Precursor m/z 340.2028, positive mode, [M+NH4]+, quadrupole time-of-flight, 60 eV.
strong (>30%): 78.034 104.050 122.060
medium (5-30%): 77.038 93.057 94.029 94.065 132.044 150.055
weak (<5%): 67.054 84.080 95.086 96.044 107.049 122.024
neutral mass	322.1681
precursor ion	C20H26N3O2+
fragments	122.060 C7H8NO+; 104.050 C7H6N+; 94.065 C6H8N+; 78.034 C5H4N+; 77.038 C6H5+
diagnostic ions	77.038 = phenyl
formula	C20H22N2O2
rdbe	11
groups	amide, benzene ring, piperidine
smiles	NC(=O)C1CCCN(C(=O)C2CC2c2cccc3ccccc23)C1
